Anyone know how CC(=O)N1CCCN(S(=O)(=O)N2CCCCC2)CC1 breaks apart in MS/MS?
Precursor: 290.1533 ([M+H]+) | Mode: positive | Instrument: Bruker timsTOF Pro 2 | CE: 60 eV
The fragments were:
163.0544 : 34%
99.0913 : 49%
98.0841 : 84%
97.0762 : 22%
86.0966 : 100%
84.0810 : 51%
83.0605 : 4%
82.0651 : 35%
71.0605 : 18%
70.0652 : 27%
69.0703 : 8%
69.0448 : 13%
68.0497 : 15%
CCS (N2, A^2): 161.2
